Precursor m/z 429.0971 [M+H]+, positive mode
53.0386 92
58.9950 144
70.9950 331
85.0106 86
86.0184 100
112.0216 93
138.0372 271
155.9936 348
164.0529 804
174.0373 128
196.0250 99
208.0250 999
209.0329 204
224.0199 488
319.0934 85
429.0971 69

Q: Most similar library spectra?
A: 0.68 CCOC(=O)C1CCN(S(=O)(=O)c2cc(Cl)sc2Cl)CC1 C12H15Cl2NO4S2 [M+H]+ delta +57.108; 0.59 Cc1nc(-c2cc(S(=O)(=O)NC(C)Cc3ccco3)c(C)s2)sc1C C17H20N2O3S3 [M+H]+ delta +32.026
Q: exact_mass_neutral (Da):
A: 428.0898
Q: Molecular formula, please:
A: C18H24N2O4S3
Q: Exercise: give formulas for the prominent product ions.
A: 224.0199 C10H10NOS2+, 209.0329 C10H11NS2+, 208.0250 C10H10NS2+, 196.0250 C9H10NS2+, 155.9936 C6H6NS2+, 112.0216 C5H6NS+, 53.0386 C4H5+
Q: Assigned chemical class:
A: Organoheterocyclic compounds > Piperidines > Piperidinecarboxylic acids and derivatives
Q: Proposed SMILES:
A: CCOC(=O)C1CCCN(S(=O)(=O)c2cc(-c3nc(C)c(C)s3)sc2C)C1
Q: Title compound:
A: ETHYL 1-{[5-(4,5-DIMETHYL-1,3-THIAZOL-2-YL)-2-METHYLTHIOPHEN-3-YL]SULFONYL}PIPERIDINE-3-CARBOXYLATE
Q: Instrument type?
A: Orbitrap ID-X, MSn scans merged into one pseudo-MS2
Q: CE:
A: NCE 20/30/40/45/60 merged
